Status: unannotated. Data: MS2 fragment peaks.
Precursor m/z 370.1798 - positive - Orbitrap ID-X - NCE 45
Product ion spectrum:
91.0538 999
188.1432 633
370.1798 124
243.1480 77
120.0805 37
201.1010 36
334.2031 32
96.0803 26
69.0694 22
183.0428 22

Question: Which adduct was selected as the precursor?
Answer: [M+H]+
Question: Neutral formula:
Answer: C20H24ClN5
Question: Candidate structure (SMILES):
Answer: CC1CCN(Cc2ccccc2)CC1N(C)c1nc(Cl)nc2[nH]ccc12
